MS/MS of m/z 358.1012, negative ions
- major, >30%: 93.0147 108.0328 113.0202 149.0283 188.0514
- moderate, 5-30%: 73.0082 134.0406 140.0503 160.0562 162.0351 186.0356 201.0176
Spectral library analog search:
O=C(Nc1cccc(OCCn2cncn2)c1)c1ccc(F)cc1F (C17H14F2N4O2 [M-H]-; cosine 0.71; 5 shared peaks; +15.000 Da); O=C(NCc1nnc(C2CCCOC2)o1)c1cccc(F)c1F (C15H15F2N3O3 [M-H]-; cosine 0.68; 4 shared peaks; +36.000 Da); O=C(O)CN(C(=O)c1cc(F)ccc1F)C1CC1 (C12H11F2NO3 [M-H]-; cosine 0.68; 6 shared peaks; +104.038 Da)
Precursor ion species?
[M-H]-
Top-ranked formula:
C18H15F2N3O3
Annotated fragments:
188.0514 C11H7FNO-; 108.0328 C5H4N2O-; 93.0147 C6H2F-
Structural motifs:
amide; benzene ring; pyridine; aryl fluoride
Identify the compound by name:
3-[5-(2,6-difluorophenyl)-1,3-oxazol-2-yl]-N-(1-methyl-6-oxo-1,6-dihydropyridin-3-yl)propanamide
SMILES:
Cn1cc(NC(=O)CCc2ncc(-c3c(F)cccc3F)o2)ccc1=O
MS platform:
Bruker timsTOF Pro 2
Which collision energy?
60 eV
Collision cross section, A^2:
191.7
